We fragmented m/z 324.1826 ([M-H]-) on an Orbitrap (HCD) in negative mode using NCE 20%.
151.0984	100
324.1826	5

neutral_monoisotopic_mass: 325.1903
Formula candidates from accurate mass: C18H31NS2 (+0.3 ppm), C18H23N5O (-1.2 ppm), C15H24FN5O2 (-4.7 ppm); 10 CHNOPSFCl formulas within 5 ppm
Which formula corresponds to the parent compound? C18H23N5O
Product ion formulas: 151.0984 C7H11N4-
To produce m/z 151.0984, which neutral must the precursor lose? C11H11NO
Which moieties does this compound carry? urea, benzene ring
Annotated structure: Cc1cc(NC(=O)NC2Cc3ccccc3C2C)c(N(C)C)nn1
